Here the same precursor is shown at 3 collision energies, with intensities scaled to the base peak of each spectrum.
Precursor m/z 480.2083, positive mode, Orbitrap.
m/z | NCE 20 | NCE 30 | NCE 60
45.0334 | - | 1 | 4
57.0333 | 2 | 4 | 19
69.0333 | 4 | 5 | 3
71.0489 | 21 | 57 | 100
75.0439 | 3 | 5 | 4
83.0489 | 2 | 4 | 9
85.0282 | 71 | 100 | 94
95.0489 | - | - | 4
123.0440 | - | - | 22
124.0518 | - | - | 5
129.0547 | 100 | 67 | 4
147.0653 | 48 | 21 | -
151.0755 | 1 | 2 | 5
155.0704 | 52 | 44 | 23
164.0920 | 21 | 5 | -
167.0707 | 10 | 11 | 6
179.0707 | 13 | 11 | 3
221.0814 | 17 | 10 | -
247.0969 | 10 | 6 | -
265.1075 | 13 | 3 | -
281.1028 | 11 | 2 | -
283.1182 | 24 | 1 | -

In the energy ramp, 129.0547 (C6H9O3+) starts as the base peak and 71.0489 (C4H7O+) ends as it.
Give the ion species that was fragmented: [M+NH4]+
Major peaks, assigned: 283.1182 C14H19O6+; 281.1028 C14H17O6+; 265.1075 C14H17O5+; 247.0969 C14H15O4+; 221.0814 C12H13O4+; 179.0707 C10H11O3+; 167.0707 C9H11O3+; 155.0704 C8H11O3+
Suggest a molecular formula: C20H30O12
Likely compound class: Organic oxygen compounds > Organooxygen compounds > Carbohydrates and carbohydrate conjugates
Assigned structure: COc1ccc(OC2OC(COC3OC(C)C(O)C(O)C3O)C(O)C(O)C2O)cc1OC
